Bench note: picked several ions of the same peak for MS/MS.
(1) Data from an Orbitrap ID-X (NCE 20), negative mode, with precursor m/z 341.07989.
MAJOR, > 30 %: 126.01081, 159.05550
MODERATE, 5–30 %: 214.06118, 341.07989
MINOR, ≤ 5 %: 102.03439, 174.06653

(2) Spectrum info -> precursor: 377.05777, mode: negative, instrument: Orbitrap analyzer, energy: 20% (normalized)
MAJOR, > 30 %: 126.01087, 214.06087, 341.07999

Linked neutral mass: 342.0872 from 341.07989 as [M-H]-; 342.0884 from 377.05777 as [M+Cl]-
Which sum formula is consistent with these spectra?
C17H15ClN4O2
Fragment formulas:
from the [M+Cl]- precursor, 341.07999 C17H14ClN4O2-
Tentative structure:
Cn1nc(CNC(=O)Nc2ccccc2Cl)c2ccccc2c1=O
